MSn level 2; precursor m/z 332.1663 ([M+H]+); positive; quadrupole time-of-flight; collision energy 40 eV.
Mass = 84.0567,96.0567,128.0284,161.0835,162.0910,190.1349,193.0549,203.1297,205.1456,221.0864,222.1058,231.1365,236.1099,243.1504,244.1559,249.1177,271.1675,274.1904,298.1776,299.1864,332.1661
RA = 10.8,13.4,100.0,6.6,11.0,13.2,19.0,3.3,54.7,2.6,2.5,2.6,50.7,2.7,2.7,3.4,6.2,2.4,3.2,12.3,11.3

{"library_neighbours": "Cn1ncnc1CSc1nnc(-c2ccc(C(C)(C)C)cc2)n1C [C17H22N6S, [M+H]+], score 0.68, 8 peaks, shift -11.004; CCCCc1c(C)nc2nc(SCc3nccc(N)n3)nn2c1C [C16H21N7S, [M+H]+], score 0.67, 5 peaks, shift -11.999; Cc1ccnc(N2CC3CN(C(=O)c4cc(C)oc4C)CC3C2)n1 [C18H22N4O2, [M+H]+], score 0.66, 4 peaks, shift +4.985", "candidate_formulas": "C15H21N7S (+3.3 ppm), C13H23FN5O2P (+5.1 ppm), C12H19F2N7O2 (+6.6 ppm); 40 CHNOPSFCl formulas within 10 ppm", "formula": "C15H21N7S", "smiles": "CCCCc1c(C)nc2nc(SCc3ncnn3C)nn2c1C"}
